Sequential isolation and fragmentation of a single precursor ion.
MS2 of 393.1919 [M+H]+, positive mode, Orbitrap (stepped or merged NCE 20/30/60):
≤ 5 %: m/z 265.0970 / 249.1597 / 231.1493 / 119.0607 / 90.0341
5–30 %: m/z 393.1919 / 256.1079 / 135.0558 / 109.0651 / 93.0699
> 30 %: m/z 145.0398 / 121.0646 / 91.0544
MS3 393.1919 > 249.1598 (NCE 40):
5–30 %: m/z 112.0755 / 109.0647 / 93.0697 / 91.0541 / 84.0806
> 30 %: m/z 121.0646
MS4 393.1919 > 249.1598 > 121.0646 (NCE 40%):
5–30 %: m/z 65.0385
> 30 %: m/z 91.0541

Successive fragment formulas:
C22H25N4O3+ -(C8H4N2O)-> C14H21N2O2+ -(C6H12N2O)-> C8H9O+
1. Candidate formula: C22H24N4O3
2. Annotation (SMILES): COc1ccccc1CNC(=O)C1CCCN(C(=O)c2ccc3[nH]ncc3c2)C1
